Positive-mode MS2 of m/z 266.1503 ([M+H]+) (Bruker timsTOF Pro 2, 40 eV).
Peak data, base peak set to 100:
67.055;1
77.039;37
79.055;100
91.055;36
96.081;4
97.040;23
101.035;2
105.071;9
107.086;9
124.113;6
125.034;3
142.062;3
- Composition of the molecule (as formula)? C13H19N3O3
- Predicted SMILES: Cc1nonc1CC(=O)N1CCC(O)CC12CCC2
